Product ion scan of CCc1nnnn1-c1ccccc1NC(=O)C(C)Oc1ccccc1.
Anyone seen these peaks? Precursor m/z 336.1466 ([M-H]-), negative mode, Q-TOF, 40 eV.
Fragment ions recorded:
tall (above 30% of base peak) | 93.035 [C6H5O-], 145.076
medium (5-30%) | 130.053, 132.033, 132.056, 160.088, 199.086
short (below 5%) | 131.052, 157.075, 183.052 [C9H5N5-], 184.052, 199.075
Collision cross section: 179.3
